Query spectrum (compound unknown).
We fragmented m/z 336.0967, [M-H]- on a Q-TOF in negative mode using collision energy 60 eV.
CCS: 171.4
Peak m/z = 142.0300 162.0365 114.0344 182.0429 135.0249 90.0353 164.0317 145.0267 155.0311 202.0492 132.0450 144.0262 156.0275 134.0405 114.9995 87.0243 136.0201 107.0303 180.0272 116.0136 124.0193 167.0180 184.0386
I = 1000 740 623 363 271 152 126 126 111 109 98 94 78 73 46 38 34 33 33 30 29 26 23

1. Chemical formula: C16H14F3N3O2
2. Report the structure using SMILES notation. CC(C(=O)N1CCOc2ccc(C(F)(F)F)cc21)c1cncnc1
